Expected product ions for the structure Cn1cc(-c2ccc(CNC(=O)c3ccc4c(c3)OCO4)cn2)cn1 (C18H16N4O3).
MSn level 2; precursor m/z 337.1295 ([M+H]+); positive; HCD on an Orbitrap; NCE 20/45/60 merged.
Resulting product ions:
#m/z	Abund	Annotation
337.1294	1000	C18H17N4O3+
149.0232	789	C8H5O3+
172.0869	486	C10H10N3+
143.0602	77	C9H7N2+
121.0281	61	C7H5O2+
145.0758	44
319.1193	39	C18H15N4O2+
131.0602	25
